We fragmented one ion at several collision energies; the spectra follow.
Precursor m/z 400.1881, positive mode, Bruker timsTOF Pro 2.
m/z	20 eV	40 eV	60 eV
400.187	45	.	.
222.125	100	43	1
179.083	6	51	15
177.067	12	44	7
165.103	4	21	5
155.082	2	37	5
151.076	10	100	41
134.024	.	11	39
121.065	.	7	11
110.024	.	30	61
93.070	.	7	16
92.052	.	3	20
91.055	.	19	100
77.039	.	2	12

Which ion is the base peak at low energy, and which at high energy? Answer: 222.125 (C11H16N3O2+) and 91.055 (C7H7+), respectively.
ADDUCT: [M+H]+
FRAGMENTS: 222.125 C11H16N3O2+; 179.083 C9H11N2O2+; 177.067 C9H9N2O2+; 165.103 C9H13N2O+; 155.082 C7H11N2O2+; 151.076 C9H11O2+; 134.024 C7H4NO2+; 121.065 C8H9O+
FORMULA: C21H25N3O5
SMILES: COc1cccc(OC)c1CC(=O)N1CC2CC1C2c1ocnc1C(=O)N(C)C
